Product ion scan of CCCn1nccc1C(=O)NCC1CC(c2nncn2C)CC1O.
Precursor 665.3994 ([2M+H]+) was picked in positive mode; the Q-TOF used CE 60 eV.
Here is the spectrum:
84.0560|0.03 C3H6N3+,95.0247|0.03 C4H3N2O+,137.0716|0.27 C7H9N2O+,150.1040|0.04 C8H12N3+,162.1032|0.74 C9H12N3+,179.1301|0.04 C9H15N4+,180.1134|0.09 C9H14N3O+,205.1100|0.11 C10H13N4O+,214.1336|0.03 C13H16N3+,273.1469|0.14 C13H17N6O+,297.1820|0.09 C16H21N6+,315.1929|1.00 C16H23N6O+,333.2044|0.71 C16H25N6O2+
CCS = 250.3
